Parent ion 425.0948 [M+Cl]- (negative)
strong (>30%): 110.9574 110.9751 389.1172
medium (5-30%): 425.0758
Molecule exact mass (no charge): 390.1249. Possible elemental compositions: C19H28ClFOS2 (0.0 ppm), C19H22N2O5S (+1.2 ppm), C14H17F3N6O4 (-2.4 ppm), C16H29ClF2O2S2 (-3.0 ppm), C20H23FN2OS2 (+4.7 ppm); 72 CHNOPSFCl formulas within 5 ppm. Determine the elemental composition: C19H22N2O5S. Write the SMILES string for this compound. COc1ccc(OC)c(S(=O)(=O)NCC2CC(=O)N(c3ccccc3)C2)c1. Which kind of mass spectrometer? Orbitrap ID-X. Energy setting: 20% (normalized).
